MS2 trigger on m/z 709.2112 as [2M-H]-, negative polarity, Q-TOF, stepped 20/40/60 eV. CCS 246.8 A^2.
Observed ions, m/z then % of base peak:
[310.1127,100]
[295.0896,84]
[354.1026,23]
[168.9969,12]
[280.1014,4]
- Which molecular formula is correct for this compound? C16H21NO6S
- Determine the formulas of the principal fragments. 354.1026 C16H20NO6S-; 310.1127 C15H20NO4S-; 280.1014 C14H18NO3S-; 168.9969 C7H5O3S-
- how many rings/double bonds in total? 7
- What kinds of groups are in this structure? carboxylic acid, methoxy, sulfonamide, benzene ring, morpholine
- Identify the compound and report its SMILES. COc1ccc(S(=O)(=O)N2CCOC3CCCC32)cc1CC(=O)O
